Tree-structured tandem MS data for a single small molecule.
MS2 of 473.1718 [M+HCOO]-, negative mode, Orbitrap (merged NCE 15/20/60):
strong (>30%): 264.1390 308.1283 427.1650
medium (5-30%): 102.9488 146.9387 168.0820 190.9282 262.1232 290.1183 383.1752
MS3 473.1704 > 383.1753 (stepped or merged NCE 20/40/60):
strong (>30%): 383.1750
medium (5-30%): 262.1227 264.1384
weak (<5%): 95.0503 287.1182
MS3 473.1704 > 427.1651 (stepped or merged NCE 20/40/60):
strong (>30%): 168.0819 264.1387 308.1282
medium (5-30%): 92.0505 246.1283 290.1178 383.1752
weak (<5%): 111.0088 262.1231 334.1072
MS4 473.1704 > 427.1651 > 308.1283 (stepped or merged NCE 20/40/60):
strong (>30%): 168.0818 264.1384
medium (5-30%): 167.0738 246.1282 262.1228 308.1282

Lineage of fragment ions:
C27H25N2O6- -(C2H2O4)-> C25H23N2O2-
C27H25N2O6- -(CH2O2)-> C26H23N2O4- -(C7H5NO)-> C19H18NO3-
{"formula": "C26H24N2O4", "smiles": "c1cc(C(=O)C2CCCC2C(=O)O)ccc1-c1ccc(NC(=O)Nc2ccccc2)cc1"}
